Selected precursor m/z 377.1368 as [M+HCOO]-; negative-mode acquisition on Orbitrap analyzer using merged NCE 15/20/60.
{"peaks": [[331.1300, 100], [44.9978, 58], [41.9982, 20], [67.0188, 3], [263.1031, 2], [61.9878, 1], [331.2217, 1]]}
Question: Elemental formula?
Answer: C17H20N2O5
Question: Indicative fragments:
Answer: 41.9982 = cyanate
Question: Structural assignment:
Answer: COc1cc(OC)cc(C(=O)NCCCNC(=O)c2ccco2)c1
Question: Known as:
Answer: N-{3-[(3,5-dimethoxybenzoyl)amino]propyl}-2-furamide
